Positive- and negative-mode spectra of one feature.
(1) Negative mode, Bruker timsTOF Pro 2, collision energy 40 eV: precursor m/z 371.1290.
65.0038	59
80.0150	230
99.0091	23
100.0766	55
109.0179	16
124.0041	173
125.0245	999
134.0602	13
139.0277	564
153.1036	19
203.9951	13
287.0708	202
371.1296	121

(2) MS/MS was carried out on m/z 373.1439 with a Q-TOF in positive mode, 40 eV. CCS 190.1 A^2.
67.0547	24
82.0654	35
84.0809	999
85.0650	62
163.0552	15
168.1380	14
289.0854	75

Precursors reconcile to 372.1363 from 371.1290 as [M-H]-, 372.1366 from 373.1439 as [M+H]+.
{"formula": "C16H24N2O6S", "fragments": "from the [M+H]+ precursor, 289.0854 C11H17N2O5S+, 85.0650 C5H9O+, 84.0809 C5H10N+, 82.0654 C5H8N+", "smiles": "c1c(C(=O)OC)coc1S(=O)(=O)NC1CCN(C(=O)CC(C)C)CC1", "name": "methyl 5-{[1-(3-methylbutanoyl)piperidin-4-yl]sulfamoyl}furan-3-carboxylate"}
